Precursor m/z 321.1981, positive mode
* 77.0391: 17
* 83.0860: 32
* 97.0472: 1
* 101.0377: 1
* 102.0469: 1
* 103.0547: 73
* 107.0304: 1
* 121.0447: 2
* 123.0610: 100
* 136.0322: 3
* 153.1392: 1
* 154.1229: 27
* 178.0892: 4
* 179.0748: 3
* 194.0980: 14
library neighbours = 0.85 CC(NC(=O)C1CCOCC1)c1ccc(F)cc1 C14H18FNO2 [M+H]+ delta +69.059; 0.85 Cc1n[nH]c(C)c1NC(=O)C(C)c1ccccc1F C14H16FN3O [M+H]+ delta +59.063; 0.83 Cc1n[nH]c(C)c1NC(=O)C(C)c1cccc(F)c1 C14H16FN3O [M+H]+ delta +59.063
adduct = [M+H]+
candidate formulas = C19H29O2P (+1.0 ppm), C18H25FN2O2 (+2.6 ppm), C21H24N2O (+6.1 ppm), C13H25F5N2O (+6.6 ppm), C16H33O2PS (-9.6 ppm); 19 CHNOPSFCl formulas within 10 ppm
formula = C18H25FN2O2
precursor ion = C18H26FN2O2+
diagnostic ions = 77.0391 = phenyl
groups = amide, benzene ring, aryl fluoride
smiles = CC(C(=O)NCCNC(=O)C1CCCCC1)c1cccc(F)c1
instrument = Bruker timsTOF Pro 2
collision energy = 60 eV
ccs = 183.6
